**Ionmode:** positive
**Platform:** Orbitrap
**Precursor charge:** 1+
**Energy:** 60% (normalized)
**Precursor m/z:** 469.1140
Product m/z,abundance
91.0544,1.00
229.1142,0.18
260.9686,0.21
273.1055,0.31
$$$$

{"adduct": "[M+H]+", "formula": "C21H26BrFN2O4", "fragments": "91.0544 C7H7+", "smiles": "CC(C)(C)OC(=O)Nc1cc(Br)c(NCC(O)COCc2ccccc2)cc1F"}
